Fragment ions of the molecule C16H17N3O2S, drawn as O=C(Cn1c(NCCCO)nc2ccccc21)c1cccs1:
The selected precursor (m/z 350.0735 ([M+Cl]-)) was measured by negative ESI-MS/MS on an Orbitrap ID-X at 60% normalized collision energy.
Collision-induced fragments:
82.995 [455](C4H3S-) 146.072 [240](C8H8N3-) 156.056 [192](C9H6N3-) 172.051 [999](C9H6N3O-) 174.067 [129](C9H8N3O-) 230.093 [229](C12H12N3O2-)
